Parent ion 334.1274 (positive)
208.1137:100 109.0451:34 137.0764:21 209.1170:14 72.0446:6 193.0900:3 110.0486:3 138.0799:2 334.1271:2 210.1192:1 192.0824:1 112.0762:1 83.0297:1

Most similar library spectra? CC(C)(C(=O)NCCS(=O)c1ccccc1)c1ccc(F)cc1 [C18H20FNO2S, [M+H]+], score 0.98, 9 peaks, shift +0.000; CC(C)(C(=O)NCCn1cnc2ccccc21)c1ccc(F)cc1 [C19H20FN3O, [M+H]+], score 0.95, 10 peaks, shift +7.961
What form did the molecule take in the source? [M+H]+
Candidate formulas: C18H20FNO2S (+0.7 ppm), C11H23ClF2N3O2P (+5.0 ppm), C9H19F3N5O3P (+7.1 ppm), C16H19F4NS (+8.1 ppm), C11H20F4N3O2P (-8.4 ppm); 60 CHNOPSFCl formulas within 10 ppm
Which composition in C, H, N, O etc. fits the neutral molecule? C18H20FNO2S
Annotated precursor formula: C18H21FNO2S+
Any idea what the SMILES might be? CC(C)(C(=O)NCCS(=O)c1ccccc1)c1ccccc1F
MS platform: Bruker timsTOF Pro 2
Collision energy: stepped 20/40/60 eV
CCS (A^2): 175.5
